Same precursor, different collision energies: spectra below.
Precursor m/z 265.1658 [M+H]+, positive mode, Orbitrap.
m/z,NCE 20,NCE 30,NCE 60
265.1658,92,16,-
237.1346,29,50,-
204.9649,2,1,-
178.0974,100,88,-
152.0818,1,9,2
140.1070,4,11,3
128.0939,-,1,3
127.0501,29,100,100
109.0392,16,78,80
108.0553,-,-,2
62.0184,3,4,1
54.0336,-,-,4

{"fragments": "237.1346 C11H17N4O2+, 178.0974 C9H12N3O+, 140.1070 C8H14NO+, 109.0392 C5H5N2O+", "formula": "C13H20N4O2", "smiles": "Cn1ccc(C(=O)N2CCC(N3CCOCC3)C2)n1"}
